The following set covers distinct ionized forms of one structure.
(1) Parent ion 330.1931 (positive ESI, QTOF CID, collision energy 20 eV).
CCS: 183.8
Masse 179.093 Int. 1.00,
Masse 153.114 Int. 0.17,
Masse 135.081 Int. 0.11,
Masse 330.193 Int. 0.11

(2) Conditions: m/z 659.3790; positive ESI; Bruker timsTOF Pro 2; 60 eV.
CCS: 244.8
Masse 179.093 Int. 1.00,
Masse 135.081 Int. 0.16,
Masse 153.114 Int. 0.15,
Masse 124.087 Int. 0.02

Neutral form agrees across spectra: 329.1858 from 330.1931 as [M+H]+, 329.1859 from 659.3790 as [2M+H]+.
Which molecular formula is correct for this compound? C17H23N5O2. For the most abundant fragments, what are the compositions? from the [M+H]+ precursor, 179.093 C8H11N4O+; 153.114 C7H13N4+; 135.081 C9H11O+. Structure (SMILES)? COc1ccc(CNC(=O)NCCc2nnc3n2CCC3)cc1C.
